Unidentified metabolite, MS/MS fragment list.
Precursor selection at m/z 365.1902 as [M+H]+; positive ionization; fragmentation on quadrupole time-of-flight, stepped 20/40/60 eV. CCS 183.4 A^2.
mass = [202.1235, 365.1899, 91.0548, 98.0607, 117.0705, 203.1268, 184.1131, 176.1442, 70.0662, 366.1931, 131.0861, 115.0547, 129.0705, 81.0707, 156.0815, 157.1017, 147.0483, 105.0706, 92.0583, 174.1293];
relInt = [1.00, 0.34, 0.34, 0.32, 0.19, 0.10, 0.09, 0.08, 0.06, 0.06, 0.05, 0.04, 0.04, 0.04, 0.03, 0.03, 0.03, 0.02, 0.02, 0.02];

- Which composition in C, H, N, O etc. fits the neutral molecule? C19H28N2O3S
- Structure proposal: N1(C(=O)NCC2CCS(=O)(=O)CC2)CCCC1CCc1ccccc1
- Substance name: N-[(1,1-dioxo-1lambda6-thian-4-yl)methyl]-2-(2-phenylethyl)pyrrolidine-1-carboxamide
